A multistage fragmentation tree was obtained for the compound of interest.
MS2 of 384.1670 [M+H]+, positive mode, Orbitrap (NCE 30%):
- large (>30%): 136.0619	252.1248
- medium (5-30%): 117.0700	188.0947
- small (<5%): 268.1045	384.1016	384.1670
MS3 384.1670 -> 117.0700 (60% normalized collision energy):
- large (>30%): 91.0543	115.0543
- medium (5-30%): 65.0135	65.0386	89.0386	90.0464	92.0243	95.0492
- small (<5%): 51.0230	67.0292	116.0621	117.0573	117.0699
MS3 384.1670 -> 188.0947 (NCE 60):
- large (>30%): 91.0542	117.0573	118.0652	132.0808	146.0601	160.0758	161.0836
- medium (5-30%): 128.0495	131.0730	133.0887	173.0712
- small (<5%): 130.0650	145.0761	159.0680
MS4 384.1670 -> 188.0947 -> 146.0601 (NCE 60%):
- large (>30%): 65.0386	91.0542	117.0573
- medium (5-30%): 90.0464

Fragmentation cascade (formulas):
C19H22N5O4+ -(C10H13N5O4)-> C9H9+
Which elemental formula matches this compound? C19H21N5O4
Structural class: Nucleosides, nucleotides, and analogues > Purine nucleosides
Connectivity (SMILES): OCC1OC(n2cnc3c(NC4CCc5ccccc54)ncnc32)C(O)C1O
